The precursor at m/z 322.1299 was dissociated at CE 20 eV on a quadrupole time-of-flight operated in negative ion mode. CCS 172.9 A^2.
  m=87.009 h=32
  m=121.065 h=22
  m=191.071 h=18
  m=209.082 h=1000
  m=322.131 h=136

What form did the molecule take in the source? [M-H]-
Which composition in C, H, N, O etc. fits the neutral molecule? C16H21NO6
2D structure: COc1cccc(COC(C)C(=O)N2CCOCC2C(=O)O)c1
Compound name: 4-{2-[(3-methoxyphenyl)methoxy]propanoyl}morpholine-3-carboxylic acid
